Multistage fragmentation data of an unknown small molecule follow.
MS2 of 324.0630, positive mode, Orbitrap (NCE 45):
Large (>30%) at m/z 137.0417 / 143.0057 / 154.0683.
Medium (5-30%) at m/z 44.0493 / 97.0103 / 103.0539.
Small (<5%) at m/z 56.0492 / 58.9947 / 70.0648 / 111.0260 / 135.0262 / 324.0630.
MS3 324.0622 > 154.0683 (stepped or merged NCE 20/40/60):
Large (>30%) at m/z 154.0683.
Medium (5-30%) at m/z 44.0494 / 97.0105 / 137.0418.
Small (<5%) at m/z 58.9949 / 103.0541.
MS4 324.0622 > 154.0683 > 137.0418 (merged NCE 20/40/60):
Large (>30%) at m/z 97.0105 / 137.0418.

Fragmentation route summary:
C16H16ClFNOS+ -(C8H4ClFO)-> C8H12NS+ -(H3N)-> C8H9S+
{"adduct": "[M+H]+", "formula": "C16H15ClFNOS", "smiles": "O=C(Cc1c(F)cccc1Cl)N1CCC(c2ccsc2)C1"}
